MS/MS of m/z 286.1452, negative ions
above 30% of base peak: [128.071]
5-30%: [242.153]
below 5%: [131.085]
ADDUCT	[M-H]-
NEUTRAL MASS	287.1521
CANDIDATE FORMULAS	C9H23ClFN5O2 (+0.2 ppm), C17H21NO3 (+1.2 ppm), C7H22FN7O2S (-5.2 ppm), C12H21F4NO2 (+5.7 ppm), C15H18FN5 (-7.5 ppm); 16 CHNOPSFCl formulas within 10 ppm
FORMULA	C17H21NO3
FRAGMENTS	242.153 C16H20NO-; 128.071 C6H10NO2-
GROUPS	carboxylic acid; amide; benzene ring; piperidine
SMILES	O=C(O)C1CCN(C(=O)C2CCCc3ccccc32)CC1
INSTRUMENT	Bruker timsTOF Pro 2
COLLISION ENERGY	40 eV
CCS	188.2
